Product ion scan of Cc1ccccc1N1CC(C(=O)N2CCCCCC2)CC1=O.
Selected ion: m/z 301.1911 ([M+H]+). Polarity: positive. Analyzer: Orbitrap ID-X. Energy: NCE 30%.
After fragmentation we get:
+++ (> 30 %): 120.0803 182.1172 | ++ (5–30 %): 154.1221 212.0821 301.1912 | + (≤ 5 %): 72.0805
